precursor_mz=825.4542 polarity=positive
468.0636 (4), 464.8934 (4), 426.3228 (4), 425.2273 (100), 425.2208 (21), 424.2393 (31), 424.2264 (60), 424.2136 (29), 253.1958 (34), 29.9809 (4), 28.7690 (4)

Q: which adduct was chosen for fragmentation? [2M+Na]+
Monoisotopic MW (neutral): 401.2315
Suggest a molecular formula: C22H31N3O4
Propose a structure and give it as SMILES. COc1cc(C#N)ccc1OCCCC(=O)N1CCCC(CN2CCOCC2)C1
Which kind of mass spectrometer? Bruker timsTOF Pro 2
Energy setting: 60 eV
Collision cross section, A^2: 280.7
